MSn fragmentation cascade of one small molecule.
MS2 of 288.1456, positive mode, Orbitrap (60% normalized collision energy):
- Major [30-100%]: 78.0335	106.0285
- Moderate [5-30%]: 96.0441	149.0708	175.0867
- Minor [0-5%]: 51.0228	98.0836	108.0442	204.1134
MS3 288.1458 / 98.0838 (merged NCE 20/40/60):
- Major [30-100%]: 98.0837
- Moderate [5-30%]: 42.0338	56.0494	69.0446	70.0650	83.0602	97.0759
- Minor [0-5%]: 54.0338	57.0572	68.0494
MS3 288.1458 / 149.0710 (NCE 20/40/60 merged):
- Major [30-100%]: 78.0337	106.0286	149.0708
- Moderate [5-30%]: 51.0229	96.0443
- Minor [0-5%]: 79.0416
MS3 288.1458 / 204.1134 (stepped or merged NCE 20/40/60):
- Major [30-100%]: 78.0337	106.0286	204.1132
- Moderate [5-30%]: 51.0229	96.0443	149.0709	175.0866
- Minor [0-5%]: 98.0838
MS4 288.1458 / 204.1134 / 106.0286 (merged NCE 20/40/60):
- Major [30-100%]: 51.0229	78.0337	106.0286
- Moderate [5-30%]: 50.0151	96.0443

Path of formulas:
C14H18N5O2+, minus C9H8N3O2 gives C5H10N2+
C14H18N5O2+, minus C6H9N3O gives C8H9N2O+
C14H18N5O2+, minus C3H4N2O gives C11H14N3O+, minus C5H10N2 gives C6H4NO+
ADDUCT	[M+H]+
FORMULA	C14H17N5O2
SMILES	Cc1nc(CN2CCN(C(=O)c3cccnc3)CC2)no1
